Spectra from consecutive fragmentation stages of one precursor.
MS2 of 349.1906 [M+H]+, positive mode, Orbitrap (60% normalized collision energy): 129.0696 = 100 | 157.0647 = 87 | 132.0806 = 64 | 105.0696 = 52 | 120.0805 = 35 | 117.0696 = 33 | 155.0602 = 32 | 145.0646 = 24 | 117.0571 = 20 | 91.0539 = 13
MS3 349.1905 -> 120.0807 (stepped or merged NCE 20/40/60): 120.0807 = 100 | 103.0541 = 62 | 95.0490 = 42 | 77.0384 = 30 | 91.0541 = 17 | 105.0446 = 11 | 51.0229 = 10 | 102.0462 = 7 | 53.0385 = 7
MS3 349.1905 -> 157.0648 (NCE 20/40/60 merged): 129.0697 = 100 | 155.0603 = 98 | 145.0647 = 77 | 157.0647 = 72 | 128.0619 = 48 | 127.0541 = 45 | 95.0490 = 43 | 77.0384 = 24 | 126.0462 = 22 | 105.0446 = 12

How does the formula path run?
C22H25N2O2+ -(C14H15NO2)-> C8H10N+
C22H25N2O2+ -(C11H16N2O)-> C11H9O+
Provide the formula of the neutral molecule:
C22H24N2O2
Report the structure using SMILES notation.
CN(C)C(CNC(=O)COc1ccc2ccccc2c1)c1ccccc1
